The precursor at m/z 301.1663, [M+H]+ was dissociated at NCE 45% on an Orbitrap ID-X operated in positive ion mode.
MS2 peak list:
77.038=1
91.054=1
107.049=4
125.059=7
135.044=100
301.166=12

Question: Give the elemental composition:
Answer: C16H20N4O2
Question: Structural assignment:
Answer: COc1cccc(C(=O)N2CCn3c(nnc3C(C)C)C2)c1
Question: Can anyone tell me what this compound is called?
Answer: 7-(3-METHOXYBENZOYL)-3-(PROPAN-2-YL)-5H,6H,7H,8H-[1,2,4]TRIAZOLO[4,3-A]PYRAZINE
